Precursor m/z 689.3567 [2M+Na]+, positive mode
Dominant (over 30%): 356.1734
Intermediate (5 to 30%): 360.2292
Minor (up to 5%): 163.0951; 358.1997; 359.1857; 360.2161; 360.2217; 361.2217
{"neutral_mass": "333.1841", "formula": "C21H23N3O", "fragments": "356.1734 C21H23N3NaO+", "instrument": "Bruker timsTOF Pro 2", "collision_energy": "60 eV", "ccs": "274.3"}
